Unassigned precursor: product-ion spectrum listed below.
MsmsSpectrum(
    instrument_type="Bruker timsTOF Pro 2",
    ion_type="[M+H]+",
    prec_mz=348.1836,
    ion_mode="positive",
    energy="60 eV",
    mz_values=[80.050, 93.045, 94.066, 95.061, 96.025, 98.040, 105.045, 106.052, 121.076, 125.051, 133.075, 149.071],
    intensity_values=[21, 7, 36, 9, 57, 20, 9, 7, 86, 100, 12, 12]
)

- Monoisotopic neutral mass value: 347.1758
- Formula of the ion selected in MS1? C17H23FN5O2+
- Which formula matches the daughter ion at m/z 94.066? C6H8N+
- What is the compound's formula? C17H22FN5O2
- List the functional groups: lactam, methoxy, aniline nitrogen, pyridine, pyrazole, aryl fluoride
- Top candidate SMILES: COCCN1C(=O)CC(CNc2ccc(F)cn2)C1c1cnn(C)c1
